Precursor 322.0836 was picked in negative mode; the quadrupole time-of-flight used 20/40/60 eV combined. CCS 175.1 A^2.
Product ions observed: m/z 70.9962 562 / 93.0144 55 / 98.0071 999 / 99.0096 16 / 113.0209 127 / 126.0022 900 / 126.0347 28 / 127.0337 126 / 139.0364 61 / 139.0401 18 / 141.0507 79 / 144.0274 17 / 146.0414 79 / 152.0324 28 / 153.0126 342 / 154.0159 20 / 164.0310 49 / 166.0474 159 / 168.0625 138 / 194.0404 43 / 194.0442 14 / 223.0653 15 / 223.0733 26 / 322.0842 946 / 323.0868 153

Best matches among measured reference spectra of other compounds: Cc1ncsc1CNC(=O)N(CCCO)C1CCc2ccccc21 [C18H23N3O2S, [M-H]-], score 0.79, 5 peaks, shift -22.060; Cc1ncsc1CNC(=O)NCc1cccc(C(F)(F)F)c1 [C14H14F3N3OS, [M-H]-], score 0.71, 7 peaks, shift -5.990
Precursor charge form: [M-H]-
Neutral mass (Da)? 323.0904
Identify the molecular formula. C15H15F2N3OS
What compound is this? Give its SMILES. Cc1ncsc1CNC(=O)N1CCc2c(F)cc(F)cc2C1
